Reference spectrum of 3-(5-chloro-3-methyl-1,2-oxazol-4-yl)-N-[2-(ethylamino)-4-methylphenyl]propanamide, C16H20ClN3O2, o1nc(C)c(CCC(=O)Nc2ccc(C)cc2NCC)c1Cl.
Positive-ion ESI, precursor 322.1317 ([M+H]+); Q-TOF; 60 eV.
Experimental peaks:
75.9952 0.41 <C2H3ClN+>, 105.0584 0.12 <C7H7N+>, 106.0659 0.20 <C7H8N+>, 108.0815 0.11 <C7H10N+>, 121.0769 0.33
122.0846 1.00 <C7H10N2+>, 133.0774 0.09, 135.0926 0.15 <C8H11N2+>, 145.0768 0.16 <C9H9N2+>, 146.0842 0.11 <C9H10N2+>
159.0925 0.24 <C10H11N2+>, 171.0917 0.13 <C11H11N2+>, 173.1075 0.09 <C11H13N2+>, 183.0917 0.09
